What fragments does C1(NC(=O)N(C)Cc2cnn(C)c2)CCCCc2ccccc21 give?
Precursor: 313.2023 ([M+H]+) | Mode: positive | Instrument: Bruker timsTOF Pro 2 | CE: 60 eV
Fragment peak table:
91.054 96
95.061 50
105.070 71
108.045 86
115.054 59
117.070 100
130.078 47
145.101 44
Ion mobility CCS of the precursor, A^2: 172.2
